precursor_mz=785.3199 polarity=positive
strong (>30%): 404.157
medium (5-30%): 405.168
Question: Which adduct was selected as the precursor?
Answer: [2M+Na]+
Question: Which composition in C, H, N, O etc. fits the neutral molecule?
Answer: C19H22F3N3O2
Question: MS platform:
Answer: Bruker timsTOF Pro 2
Question: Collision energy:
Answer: 40 eV
Question: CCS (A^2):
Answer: 273.1
